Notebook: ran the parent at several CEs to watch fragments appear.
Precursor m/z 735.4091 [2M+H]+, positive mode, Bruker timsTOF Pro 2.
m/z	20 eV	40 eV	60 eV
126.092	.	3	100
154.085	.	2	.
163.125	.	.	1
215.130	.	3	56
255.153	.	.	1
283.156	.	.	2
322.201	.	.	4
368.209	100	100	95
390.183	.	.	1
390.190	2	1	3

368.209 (C20H26N5O2+) is most intense at low collision energy but is overtaken by 126.092 (C7H12NO+) at high collision energy.
Fragment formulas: 368.209 C20H26N5O2+; 215.130 C12H15N4+; 126.092 C7H12NO+. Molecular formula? C20H25N5O2. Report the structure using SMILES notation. CCC(C(=O)N1CCn2c(Cc3ccccc3)nnc2C1)N1CCCC1=O.
